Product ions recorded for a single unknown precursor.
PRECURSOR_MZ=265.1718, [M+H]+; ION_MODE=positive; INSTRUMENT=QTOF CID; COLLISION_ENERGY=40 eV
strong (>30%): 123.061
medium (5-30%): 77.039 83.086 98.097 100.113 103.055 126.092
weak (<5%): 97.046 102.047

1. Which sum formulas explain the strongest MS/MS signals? 126.092 C7H12NO+, 123.061 C8H8F+, 100.113 C6H14N+, 98.097 C6H12N+, 83.086 C6H11+, 77.039 C6H5+
2. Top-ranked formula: C15H21FN2O
3. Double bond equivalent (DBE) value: 6
4. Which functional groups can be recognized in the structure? urea; benzene ring; piperidine; aryl fluoride
5. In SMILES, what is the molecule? C1CCCC(C)N1C(=O)NCc1ccc(C)c(F)c1
6. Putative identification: N-[(3-fluoro-4-methylphenyl)methyl]-2-methylpiperidine-1-carboxamide
